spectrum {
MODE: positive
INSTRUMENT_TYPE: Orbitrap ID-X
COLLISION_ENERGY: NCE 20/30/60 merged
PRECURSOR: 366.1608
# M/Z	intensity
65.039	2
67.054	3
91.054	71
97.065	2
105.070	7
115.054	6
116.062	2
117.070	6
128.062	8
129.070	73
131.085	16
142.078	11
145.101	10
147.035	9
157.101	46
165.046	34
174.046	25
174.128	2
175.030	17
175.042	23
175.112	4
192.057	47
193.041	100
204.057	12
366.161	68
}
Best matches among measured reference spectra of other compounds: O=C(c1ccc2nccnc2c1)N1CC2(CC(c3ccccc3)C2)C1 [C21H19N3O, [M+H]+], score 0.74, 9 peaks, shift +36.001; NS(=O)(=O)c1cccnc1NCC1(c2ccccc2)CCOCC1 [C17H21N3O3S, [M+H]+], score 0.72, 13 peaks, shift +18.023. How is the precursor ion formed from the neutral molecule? [M+H]+. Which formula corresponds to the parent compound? C21H20FN3O2. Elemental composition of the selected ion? C21H21FN3O2+. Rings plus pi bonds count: 13. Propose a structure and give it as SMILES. O=C(NCC1(c2ccccc2)CCOCC1)c1cc(F)cc2nccnc12.
